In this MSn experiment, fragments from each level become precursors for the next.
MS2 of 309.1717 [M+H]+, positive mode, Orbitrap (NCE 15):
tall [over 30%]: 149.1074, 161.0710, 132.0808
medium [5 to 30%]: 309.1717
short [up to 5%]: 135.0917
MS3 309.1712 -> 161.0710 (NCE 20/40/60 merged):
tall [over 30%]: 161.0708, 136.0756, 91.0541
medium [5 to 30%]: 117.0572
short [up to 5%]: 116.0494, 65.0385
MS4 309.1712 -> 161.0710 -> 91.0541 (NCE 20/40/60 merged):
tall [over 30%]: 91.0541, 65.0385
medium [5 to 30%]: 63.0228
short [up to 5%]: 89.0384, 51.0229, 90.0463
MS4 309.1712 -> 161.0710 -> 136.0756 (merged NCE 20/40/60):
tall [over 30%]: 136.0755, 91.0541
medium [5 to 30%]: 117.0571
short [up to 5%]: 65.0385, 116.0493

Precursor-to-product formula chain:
C18H21N4O+ -(C9H12N2)-> C9H9N2O+
FORMULA: C18H20N4O
SMILES: O=C(Nc1ccc2c(n1)CCC2)NC(c1ccccn1)C1CC1
